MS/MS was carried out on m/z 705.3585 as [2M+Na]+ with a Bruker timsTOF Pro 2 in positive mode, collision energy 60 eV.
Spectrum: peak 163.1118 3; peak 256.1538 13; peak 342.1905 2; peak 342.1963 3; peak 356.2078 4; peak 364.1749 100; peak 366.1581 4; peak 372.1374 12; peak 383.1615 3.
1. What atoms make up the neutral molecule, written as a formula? C18H23N5O2
2. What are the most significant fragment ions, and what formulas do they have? 364.1749 C18H23N5NaO2+
3. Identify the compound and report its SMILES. CCN1CCN(C(=O)Cn2cnc(-c3ccccc3)n2)C(C)(C)C1=O
